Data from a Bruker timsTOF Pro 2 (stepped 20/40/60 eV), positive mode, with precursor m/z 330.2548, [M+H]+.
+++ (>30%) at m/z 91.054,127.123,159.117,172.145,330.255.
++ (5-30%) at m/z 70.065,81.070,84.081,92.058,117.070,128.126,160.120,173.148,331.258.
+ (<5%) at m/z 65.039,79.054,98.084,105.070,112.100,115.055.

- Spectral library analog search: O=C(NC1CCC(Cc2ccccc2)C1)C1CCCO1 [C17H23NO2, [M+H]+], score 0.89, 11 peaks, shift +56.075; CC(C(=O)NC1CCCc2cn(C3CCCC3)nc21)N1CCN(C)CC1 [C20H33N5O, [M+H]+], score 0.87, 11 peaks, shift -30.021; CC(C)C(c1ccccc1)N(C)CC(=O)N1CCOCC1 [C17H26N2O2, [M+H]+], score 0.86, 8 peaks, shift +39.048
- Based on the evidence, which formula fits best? C20H31N3O
- Give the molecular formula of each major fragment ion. 172.145 C8H18N3O+, 127.123 C7H15N2+, 91.054 C7H7+
- Translate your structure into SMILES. CC(C(=O)NC1(c2ccccc2)CCCCC1)N1CCN(C)CC1
